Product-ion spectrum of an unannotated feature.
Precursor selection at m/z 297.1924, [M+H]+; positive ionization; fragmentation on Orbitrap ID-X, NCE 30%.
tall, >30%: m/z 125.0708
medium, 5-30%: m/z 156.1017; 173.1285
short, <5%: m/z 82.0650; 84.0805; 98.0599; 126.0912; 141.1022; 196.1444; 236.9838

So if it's [M+H]+, the molecule itself is 297.1924 - 1.0073 = 296.1851 Da.
We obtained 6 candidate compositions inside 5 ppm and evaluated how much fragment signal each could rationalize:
C14H24N4O3 +1.0 ppm, 98%
C12H26F2N4S +1.7 ppm, 4%
C11H25FN4O4 -2.9 ppm, 7%
C8H25N8O2P +4.4 ppm, 23%
C12H29N2O4P -4.6 ppm, 7%
Top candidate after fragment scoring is C14H24N4O3 at +1.0 ppm with RDBE 5.
Main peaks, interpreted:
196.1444 C10H18N3O+, loss of C4H7NO2
173.1285 C8H17N2O2+, loss of C6H8N2O
156.1017 C8H14NO2+, loss of C6H11N3O
125.0708 C6H9N2O+, loss of C8H16N2O2
82.0650 C5H8N+, loss of C9H17N3O3
Answer: C14H24N4O3, CON1CCC(CC(=O)NC(C)c2nn(C)cc2O)CC1
